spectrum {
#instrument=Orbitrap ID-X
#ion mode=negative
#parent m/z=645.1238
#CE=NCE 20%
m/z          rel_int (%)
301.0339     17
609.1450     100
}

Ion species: [M+Cl]-. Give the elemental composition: C27H30O16. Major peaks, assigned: 609.1450 C27H29O16-. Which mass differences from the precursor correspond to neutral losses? ClH (hydrogen chloride) to 609.1450. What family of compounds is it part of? Phenylpropanoids and polyketides > Flavonoids > Flavonoid glycosides. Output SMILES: c1(O)ccc(-c2oc3cc(O)cc(O)c3c(=O)c2OC2OC(COC3OC(C)C(O)C(O)C3O)C(O)C(O)C2O)cc1O. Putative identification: RUTIN. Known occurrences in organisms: Hypericum perforatum, Styphnolobium japonicum, Vitis vinifera, Ginkgo biloba and others.
